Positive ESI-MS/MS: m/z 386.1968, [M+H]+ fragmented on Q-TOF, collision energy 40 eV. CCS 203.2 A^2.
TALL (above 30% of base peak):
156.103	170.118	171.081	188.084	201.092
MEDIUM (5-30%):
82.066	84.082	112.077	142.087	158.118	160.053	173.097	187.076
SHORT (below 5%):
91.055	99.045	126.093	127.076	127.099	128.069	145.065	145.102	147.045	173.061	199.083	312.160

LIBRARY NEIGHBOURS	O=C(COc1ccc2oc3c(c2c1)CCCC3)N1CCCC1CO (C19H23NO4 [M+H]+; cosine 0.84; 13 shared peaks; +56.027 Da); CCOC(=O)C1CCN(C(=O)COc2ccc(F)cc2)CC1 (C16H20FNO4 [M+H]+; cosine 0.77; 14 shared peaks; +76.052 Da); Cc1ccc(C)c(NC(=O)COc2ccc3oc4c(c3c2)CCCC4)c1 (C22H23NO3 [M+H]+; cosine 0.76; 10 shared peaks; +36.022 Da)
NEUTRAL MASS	385.1889
FORMULA	C22H27NO5
FRAGMENTS	201.092 C13H13O2+; 188.084 C12H12O2+; 156.103 C8H14NO2+
SMILES	CCOC(=O)C1CCN(C(=O)COc2ccc3oc4c(c3c2)CCCC4)CC1
NAME	ethyl 1-(2-{8-oxatricyclo[7.4.0.0,2,7]trideca-1(9),2,4,6-tetraen-4-yloxy}acetyl)piperidine-4-carboxylate
